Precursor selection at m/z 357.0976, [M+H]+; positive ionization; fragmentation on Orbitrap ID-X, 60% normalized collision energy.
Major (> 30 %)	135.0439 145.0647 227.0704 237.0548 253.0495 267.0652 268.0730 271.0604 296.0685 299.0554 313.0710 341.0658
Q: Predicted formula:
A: C19H16O7
Q: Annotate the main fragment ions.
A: 341.0658 C18H13O7+; 313.0710 C17H13O6+; 299.0554 C16H11O6+; 296.0685 C17H12O5+; 268.0730 C16H12O4+; 267.0652 C16H11O4+
Q: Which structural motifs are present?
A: methoxy, benzene ring
Q: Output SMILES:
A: COc1ccc(-c2oc3cc4c(c(OC)c3c(=O)c2OC)OCO4)cc1
